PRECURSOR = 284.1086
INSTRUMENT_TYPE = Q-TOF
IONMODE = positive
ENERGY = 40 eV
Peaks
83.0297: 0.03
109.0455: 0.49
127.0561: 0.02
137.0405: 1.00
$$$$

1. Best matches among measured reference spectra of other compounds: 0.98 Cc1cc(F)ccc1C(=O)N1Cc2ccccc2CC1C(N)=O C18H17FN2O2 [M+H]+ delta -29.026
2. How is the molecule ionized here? [M+H-NH3]+
3. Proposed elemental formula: C17H17FN2O2
4. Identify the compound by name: 2-[(4-fluoro-3-methylphenyl)formamido]-2-phenylpropanamide
5. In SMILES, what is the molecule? Cc1cc(C(=O)NC(C)(C(N)=O)c2ccccc2)ccc1F
